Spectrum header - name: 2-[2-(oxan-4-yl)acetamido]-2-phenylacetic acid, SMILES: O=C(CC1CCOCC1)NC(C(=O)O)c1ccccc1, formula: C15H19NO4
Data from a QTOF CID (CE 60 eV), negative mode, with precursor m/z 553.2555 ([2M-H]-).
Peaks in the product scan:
104.0495:283[C7H6N-] 125.0601:87[C7H9O2-] 132.0452:43[C8H6NO-] 174.0930:45[C11H12NO-] 202.1231:996[C13H16NO-] 214.1251:85[C14H16NO-] 231.1285:38[C14H17NO2-] 232.1343:999[C14H18NO2-]
Ion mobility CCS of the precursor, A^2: 237.5
